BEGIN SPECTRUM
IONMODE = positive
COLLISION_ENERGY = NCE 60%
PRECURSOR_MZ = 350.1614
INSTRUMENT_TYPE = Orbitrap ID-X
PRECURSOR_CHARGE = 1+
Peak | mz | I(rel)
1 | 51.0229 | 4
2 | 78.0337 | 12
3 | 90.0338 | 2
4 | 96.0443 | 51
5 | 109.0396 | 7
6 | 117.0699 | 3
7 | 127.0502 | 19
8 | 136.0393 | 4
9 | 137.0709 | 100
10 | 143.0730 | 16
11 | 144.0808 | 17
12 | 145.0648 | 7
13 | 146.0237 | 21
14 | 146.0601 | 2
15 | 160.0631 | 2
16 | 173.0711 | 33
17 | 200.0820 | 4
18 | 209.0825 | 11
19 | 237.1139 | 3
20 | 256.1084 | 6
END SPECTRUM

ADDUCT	[M+H]+
FORMULA	C19H19N5O2
SMILES	CCn1nc(C)cc1C(=O)Nc1cccc(C(=O)Nc2ccccn2)c1
